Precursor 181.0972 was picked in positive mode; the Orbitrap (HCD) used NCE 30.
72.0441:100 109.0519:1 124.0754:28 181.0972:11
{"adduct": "[M]+", "formula": "C9H13N2O2+", "class": "Pyridines and derivatives / Methylpyridines", "name": "pyridostigmine", "smiles": "CN(C)C(=O)Oc1ccc[n+](C)c1"}
